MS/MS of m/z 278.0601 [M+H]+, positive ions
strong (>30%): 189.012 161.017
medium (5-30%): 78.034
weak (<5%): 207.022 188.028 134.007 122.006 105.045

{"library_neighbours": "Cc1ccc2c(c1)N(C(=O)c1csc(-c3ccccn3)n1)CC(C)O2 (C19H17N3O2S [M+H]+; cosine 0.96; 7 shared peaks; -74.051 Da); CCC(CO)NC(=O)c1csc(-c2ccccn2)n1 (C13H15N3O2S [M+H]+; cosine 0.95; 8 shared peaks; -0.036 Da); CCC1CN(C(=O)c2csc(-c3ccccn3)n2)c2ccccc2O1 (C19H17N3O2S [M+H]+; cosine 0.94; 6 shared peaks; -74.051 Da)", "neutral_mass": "277.0521", "candidate_formulas": "C12H11N3O3S (+2.6 ppm), C11H16ClNO3S (-4.0 ppm), C6H13F2N3O5S (-5.7 ppm); 44 CHNOPSFCl formulas within 10 ppm", "formula": "C12H11N3O3S", "rdbe": "9", "smiles": "O=C(O)CCNC(=O)c1csc(-c2ccccn2)n1", "name": "3-{[2-(pyridin-2-yl)-1,3-thiazol-4-yl]formamido}propanoic acid", "instrument": "Bruker timsTOF Pro 2", "collision_energy": "40 eV", "ccs": "159.9"}
